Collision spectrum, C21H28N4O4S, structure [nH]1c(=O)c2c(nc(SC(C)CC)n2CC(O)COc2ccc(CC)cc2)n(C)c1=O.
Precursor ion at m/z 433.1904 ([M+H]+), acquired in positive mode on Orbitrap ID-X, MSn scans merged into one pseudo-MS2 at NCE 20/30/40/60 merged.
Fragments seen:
| m/z | rel. int. |
|---|---|
| 105.0698 | 14 |
| 161.0961 | 26 |
| 199.0283 | 14 |
| 211.0284 | 27 |
| 212.0487 | 14 |
| 237.0440 | 18 |
| 255.0543 | 100 |
| 433.1909 | 16 |
